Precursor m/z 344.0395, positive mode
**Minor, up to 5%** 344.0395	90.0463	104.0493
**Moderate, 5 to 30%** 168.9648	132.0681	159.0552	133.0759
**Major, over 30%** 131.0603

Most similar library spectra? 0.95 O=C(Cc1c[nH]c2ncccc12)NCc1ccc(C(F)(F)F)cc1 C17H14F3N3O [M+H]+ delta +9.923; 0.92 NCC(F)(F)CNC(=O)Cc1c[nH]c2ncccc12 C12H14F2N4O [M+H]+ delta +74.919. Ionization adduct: [M+H]+. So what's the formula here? C16H14BrN3O. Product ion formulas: 168.9648 C7H6Br+, 159.0552 C9H7N2O+, 133.0759 C8H9N2+, 132.0681 C8H8N2+, 131.0603 C8H7N2+. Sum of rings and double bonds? 11. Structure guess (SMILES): O=C(Cc1c[nH]c2ncccc12)NCc1cccc(Br)c1. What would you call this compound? N-[(3-BROMOPHENYL)METHYL]-2-{1H-PYRROLO[2,3-B]PYRIDIN-3-YL}ACETAMIDE. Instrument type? Orbitrap ID-X. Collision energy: 60% (normalized).
